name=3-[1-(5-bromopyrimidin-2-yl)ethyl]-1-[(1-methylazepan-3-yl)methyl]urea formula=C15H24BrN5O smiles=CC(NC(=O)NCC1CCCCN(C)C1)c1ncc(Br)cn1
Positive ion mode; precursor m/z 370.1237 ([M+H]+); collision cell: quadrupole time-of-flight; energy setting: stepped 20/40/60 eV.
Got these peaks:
124.112 = 6% = C8H14N+
126.128 = 9% = C8H16N+
169.134 = 100% = C9H17N2O+
184.971 = 6% = C6H6BrN2+
370.124 = 10% = C15H25BrN5O+
CCS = 182.3
